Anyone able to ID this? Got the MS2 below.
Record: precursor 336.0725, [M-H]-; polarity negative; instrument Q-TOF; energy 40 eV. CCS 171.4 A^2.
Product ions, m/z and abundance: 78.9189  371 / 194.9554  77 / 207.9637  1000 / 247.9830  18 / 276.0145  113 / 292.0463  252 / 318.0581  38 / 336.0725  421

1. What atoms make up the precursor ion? C15H19BrN3O-
2. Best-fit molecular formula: C15H20BrN3O
3. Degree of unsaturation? 7
4. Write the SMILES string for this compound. CC(O)CC1CCCN1Cc1nc2cc(Br)ccc2[nH]1
